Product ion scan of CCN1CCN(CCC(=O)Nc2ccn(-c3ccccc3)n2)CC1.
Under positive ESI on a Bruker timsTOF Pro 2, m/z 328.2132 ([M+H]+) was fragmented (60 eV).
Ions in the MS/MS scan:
70.066 405 C4H8N+
83.061 35 C4H7N2+
84.082 999 C5H10N+
97.077 108 C5H9N2+
98.084 347 C5H10N2+
111.092 20 C6H11N2+
112.100 177 C6H12N2+
116.050 63
127.124 266 C7H15N2+
142.053 25 C9H6N2+
143.061 26 C9H7N2+
160.088 25 C9H10N3+
170.072 27 C10H8N3+
196.087 103 C12H10N3+
